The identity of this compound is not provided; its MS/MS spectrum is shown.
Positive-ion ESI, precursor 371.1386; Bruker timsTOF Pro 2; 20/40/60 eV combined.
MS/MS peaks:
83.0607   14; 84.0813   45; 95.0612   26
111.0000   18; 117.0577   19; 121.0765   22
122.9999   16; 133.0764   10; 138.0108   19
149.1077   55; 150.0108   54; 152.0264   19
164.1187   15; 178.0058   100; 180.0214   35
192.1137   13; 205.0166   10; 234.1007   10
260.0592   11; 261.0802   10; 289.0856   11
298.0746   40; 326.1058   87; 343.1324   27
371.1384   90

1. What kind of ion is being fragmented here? [M+H]+
2. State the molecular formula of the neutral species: C18H19ClN6O
3. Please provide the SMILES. Cn1nccc1C1CCCCN1C(=O)c1cn(-c2ccccc2Cl)nn1
